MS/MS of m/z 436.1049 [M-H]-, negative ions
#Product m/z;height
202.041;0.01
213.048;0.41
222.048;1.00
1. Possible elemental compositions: C22H17F2N5OS (0.0 ppm), C14H28ClNO10S (-0.2 ppm), C15H23F4NO7S (-2.2 ppm), C13H18ClF2N9O4 (-3.8 ppm), C13H24Cl2F3N7S (-4.9 ppm); 123 CHNOPSFCl formulas within 5 ppm
2. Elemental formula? C22H17F2N5OS
3. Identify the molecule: Isavuconazole
4. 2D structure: c1(C(O)(Cn2cncn2)C(C)c2nc(-c3ccc(C#N)cc3)cs2)cc(F)ccc1F
5. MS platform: Orbitrap ID-X
6. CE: NCE 15
